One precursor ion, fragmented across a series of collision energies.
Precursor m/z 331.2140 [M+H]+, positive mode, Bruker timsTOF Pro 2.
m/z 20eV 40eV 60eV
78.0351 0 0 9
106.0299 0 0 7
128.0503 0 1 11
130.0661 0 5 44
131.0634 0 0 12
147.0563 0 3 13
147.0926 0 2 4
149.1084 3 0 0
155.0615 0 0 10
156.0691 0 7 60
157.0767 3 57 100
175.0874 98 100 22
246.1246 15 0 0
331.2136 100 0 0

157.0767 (C10H9N2+) becomes the base peak at high energy, while 331.2136 (C18H27N4O2+) holds that role at low energy.
Question: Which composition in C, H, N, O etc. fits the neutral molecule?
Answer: C18H26N4O2
Question: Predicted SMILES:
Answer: O=C(NCCC(=O)N1CCCCC1)c1cccnc1N1CCCC1
